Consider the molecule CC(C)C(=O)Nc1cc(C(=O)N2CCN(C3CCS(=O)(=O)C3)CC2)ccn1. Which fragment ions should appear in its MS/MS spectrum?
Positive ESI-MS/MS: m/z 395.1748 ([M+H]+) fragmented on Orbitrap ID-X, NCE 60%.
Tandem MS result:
strong (>30%): 121.0396 [C6H5N2O+]
medium (5-30%): 66.0338 [C4H4N+] 93.0447 [C5H5N2+] 135.0918 [C8H11N2+] 164.0820 [C8H10N3O+] 190.0977 [C10H12N3O+] 191.0817 [C10H11N2O2+] 233.1401 [C12H17N4O+]
